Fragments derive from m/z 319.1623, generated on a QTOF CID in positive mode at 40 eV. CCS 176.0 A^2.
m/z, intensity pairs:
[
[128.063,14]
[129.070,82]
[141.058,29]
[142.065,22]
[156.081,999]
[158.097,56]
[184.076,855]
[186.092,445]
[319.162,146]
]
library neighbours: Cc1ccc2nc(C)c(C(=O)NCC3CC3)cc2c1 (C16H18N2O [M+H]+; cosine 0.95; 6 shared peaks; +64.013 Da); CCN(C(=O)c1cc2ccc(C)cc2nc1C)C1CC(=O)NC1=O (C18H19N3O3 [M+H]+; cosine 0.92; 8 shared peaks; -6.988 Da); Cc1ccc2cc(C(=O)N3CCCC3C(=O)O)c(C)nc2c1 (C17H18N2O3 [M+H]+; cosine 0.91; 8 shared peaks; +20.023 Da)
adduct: [M+H]+
formula: C18H20F2N2O
fragments: 186.092 C12H12NO+, 184.076 C12H10NO+, 158.097 C11H12N+
name: 3-(4,4-difluoro-3-methylpiperidine-1-carbonyl)-2,7-dimethylquinoline
smiles: C1(F)(F)CCN(C(=O)c2cc3ccc(C)cc3nc2C)CC1C
